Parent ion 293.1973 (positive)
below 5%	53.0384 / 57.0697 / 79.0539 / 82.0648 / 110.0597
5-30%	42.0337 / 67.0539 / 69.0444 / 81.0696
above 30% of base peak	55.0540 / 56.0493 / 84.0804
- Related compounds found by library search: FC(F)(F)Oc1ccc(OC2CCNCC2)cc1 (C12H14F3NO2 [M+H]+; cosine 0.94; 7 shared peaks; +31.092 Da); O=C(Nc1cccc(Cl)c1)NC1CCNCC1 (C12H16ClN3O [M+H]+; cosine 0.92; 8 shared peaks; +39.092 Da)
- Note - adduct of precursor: [M+H]+
- Which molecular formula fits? C15H24N4O2
- Identify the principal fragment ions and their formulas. 84.0804 C5H10N+; 56.0493 C3H6N+; 55.0540 C4H7+
- Functional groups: alcohol; urea; piperidine; imidazole
- What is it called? 4-(1H-imidazol-1-yl)-N-[(1r,4r)-4-hydroxycyclohexyl]piperidine-1-carboxamide
- Suggested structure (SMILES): O=C(NC1CCC(O)CC1)N1CCC(n2ccnc2)CC1
- Which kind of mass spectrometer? Orbitrap ID-X
- Collision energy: NCE 60
